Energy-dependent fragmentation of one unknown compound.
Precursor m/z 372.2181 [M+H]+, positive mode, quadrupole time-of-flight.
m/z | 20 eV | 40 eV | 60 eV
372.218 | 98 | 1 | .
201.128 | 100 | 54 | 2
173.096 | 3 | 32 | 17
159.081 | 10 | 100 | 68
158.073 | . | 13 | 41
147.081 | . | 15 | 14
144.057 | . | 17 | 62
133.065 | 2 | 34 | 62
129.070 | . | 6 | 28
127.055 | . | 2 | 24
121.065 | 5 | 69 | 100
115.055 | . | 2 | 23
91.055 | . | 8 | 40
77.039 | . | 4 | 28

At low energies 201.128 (C14H17O+) dominates the spectrum; 121.065 (C8H9O+) does so at high energies.
Main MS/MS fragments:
201.128 C14H17O+, 173.096 C12H13O+, 159.081 C11H11O+, 158.073 C11H10O+, 147.081 C10H11O+, 144.057 C10H8O+, 133.065 C9H9O+, 129.070 C10H9+
Elemental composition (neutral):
C22H29NO4
Structure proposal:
COc1ccc(C2(C(=O)N3CCOC4(CCOC4)C3)CC3(CCC3)C2)cc1
